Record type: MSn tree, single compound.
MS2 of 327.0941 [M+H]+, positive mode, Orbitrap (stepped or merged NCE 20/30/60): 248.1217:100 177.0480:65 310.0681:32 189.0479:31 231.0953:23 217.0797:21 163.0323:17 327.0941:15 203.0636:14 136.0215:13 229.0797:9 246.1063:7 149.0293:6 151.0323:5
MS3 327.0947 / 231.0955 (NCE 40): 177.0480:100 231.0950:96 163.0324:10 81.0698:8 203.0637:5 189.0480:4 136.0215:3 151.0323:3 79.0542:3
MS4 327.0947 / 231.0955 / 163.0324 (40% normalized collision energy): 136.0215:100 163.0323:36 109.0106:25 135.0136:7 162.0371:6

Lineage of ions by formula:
C13H19N4O2S2+, minus H4N2O2S gives C13H15N2S+, minus C5H8 gives C8H7N2S+
Formula	C13H18N4O2S2
Smiles	NS(=O)(=O)NCC1CCCN(c2nc3ccccc3s2)C1
